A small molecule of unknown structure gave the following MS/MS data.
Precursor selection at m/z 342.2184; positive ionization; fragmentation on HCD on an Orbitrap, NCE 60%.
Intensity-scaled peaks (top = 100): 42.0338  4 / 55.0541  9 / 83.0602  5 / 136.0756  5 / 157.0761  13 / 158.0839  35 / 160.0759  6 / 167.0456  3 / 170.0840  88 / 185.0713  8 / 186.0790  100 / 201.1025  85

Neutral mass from [M+H]+: 342.2184 - 1.0073 = 341.2111 Da.
For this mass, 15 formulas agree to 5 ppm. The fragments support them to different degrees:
C11H29FN7O2P +2.0 ppm, 31%
C20H27N3O2 +2.3 ppm, 99%
C15H28ClN7 +4.8 ppm, 58%
With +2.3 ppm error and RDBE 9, C20H27N3O2 fits the fragments better than the alternatives.
What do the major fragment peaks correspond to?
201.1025 C12H13N2O+, loss of C8H15NO
186.0790 C11H10N2O+, loss of C9H18NO
170.0840 C11H10N2+, loss of C9H18NO2
158.0839 C10H10N2+, loss of C10H18NO2
157.0761 C10H9N2+, loss of C10H19NO2
All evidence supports C20H27N3O2 with the connectivity COc1ccc(C(NC(=O)C2CCCCCC2)c2nccn2C)cc1.
Exact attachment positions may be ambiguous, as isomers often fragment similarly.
